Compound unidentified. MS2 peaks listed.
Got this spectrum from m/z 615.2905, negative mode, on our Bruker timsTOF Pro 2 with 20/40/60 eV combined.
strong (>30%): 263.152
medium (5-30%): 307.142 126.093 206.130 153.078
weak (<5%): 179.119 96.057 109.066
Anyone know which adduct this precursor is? [2M-H]-
What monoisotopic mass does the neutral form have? 308.1485
Q: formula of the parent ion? C28H39N8O8-
Q: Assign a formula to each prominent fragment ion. 307.142 C14H19N4O4-, 263.152 C13H19N4O2-, 126.093 C7H12NO-
Suggest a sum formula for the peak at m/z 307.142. C14H19N4O4-
Formula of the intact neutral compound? C14H20N4O4
Ring/double-bond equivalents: 7
Detected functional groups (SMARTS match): carboxylic acid, amide, pyrazole
Proposed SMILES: CNC(=O)Cn1cc(NC(=O)C(C(=O)O)C2CCCC2)cn1
Common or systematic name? 2-cyclopentyl-2-({1-[(methylcarbamoyl)methyl]-1H-pyrazol-4-yl}carbamoyl)acetic acid
